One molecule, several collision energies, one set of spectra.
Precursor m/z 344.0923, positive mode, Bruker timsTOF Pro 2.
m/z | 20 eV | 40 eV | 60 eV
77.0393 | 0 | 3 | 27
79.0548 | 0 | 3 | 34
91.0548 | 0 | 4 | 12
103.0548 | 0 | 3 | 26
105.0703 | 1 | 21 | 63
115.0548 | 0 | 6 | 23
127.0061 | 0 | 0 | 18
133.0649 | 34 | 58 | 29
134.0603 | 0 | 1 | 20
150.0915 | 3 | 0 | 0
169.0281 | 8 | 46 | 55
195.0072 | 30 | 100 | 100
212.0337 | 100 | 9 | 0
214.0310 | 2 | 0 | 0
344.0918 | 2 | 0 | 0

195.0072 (C7H4ClN4O+) becomes the base peak at high energy, while 212.0337 (C7H7ClN5O+) holds that role at low energy.
ADDUCT	[M+H]+
FRAGMENTS	212.0337 C7H7ClN5O+, 195.0072 C7H4ClN4O+, 134.0603 C8H8NO+, 133.0649 C9H9O+, 115.0548 C9H7+, 105.0703 C8H9+, 103.0548 C8H7+, 91.0548 C7H7+
FORMULA	C16H14ClN5O2
SMILES	C1c2ccccc2C(NC(=O)Nc2nc3ccc(Cl)cn3n2)C1O
NAME	1-{6-chloro-[1,2,4]triazolo[1,5-a]pyridin-2-yl}-3-[(1S,2R)-2-hydroxy-2,3-dihydro-1H-inden-1-yl]urea
